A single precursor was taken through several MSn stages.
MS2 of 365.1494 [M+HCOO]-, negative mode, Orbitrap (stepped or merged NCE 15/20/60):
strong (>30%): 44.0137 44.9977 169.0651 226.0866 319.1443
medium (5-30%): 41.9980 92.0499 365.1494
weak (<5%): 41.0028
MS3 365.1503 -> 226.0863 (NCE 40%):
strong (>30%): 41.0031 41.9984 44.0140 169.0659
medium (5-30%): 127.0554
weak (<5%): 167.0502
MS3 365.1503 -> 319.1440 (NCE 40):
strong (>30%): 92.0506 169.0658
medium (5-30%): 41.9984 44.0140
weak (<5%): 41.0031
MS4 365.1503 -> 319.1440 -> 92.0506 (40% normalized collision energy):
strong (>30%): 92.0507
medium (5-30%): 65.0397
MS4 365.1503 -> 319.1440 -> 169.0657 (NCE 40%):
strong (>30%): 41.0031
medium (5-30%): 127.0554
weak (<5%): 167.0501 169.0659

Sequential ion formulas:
C21H21N2O4- -(C7H9NO2)-> C14H12NO2-
C21H21N2O4- -(CH2O2)-> C20H19N2O2- -(C14H13NO2)-> C6H6N-
C21H21N2O4- -(CH2O2)-> C20H19N2O2- -(C8H10N2O)-> C12H9O-
Deduce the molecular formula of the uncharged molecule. C20H20N2O2
What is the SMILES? O=C(NCCC(O)c1cccc2ccccc12)Nc1ccccc1
